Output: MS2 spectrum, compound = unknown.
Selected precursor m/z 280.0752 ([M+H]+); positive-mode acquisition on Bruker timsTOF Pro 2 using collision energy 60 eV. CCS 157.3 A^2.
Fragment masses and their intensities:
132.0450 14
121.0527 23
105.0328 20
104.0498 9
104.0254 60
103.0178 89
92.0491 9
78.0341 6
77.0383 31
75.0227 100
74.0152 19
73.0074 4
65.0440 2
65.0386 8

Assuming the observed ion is [M+H]+, M is 280.0752 - 1.0073 = 279.0679 Da.
Mass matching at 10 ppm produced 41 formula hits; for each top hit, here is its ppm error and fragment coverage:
C10H7F2N7O -0.3 ppm, 99%
C12H13N3O3S +0.6 ppm, 99%
C20H9NO -1.8 ppm, 99%
C13H6FN7 +3.8 ppm, 99%
Fragment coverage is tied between C12H13N3O3S and C20H9NO; the assignment is C12H13N3O3S (+0.6 ppm, RDBE 8).
Main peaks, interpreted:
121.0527 C7H7NO+, loss of C5H7N2O2S
105.0328 C7H5O+, loss of C5H9N3O2S; benzoyl
104.0498 C7H6N+, loss of C5H8N2O3S
103.0178 C7H3O+, loss of C5H11N3O2S
92.0491 C6H6N+, loss of C6H8N2O3S
77.0383 C6H5+, loss of C6H9N3O3S; phenyl
75.0227 C6H3+, loss of C6H11N3O3S
74.0152 C6H2+, loss of C6H12N3O3S
65.0386 C5H5+, loss of C7H9N3O3S
Substructures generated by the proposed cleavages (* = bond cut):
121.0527 *c1ccc(C(N)=O)cc1
105.0328 *C(=O)c1ccc(*)cc1
103.0178 *C(=O)c1ccc(*)cc1
77.0383 *c1ccc(*)cc1
The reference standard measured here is 4-[(3-cyano-3-methylazetidin-1-yl)sulfonyl]benzamide, C12H13N3O3S, S(=O)(=O)(c1ccc(C(N)=O)cc1)N1CC(C)(C#N)C1.
